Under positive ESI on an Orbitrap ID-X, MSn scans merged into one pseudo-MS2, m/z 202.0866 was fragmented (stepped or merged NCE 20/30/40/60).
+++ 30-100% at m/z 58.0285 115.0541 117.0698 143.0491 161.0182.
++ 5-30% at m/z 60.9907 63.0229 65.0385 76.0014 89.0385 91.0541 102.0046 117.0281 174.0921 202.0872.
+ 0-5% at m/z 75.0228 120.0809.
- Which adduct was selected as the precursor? [M+H-H2O]+
- Monoisotopic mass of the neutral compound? 219.0895
- Best-fit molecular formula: C12H13NO3
- State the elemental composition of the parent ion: C12H12NO2+
- Major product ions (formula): 143.0491 C10H7O+, 117.0698 C9H9+, 115.0541 C9H7+, 91.0541 C7H7+, 58.0285 C2H4NO+
- Characteristic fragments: 91.0541 = benzyl/tropylium
- 2D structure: CN1C(=O)CC(C(=O)O)C1c1ccccc1
